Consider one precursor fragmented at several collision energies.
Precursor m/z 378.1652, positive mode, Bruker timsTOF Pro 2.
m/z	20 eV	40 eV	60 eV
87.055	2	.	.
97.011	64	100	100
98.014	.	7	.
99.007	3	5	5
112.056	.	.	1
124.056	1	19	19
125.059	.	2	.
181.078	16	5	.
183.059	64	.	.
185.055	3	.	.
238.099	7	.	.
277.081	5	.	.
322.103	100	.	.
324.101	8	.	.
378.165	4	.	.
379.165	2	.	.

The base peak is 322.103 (C15H17FN3O2S+) when the collision energy is low and 97.011 (C5H5S+) when it is high.
adduct	[M+H]+
fragments	322.103 C15H17FN3O2S+, 183.059 C8H11N2OS+, 181.078 C9H10FN2O+, 124.056 C7H7FN+, 97.011 C5H5S+
formula	C19H24FN3O2S
smiles	CC(C)(C)N(CC(=O)NCc1cccs1)CC(=O)Nc1ccc(F)cc1
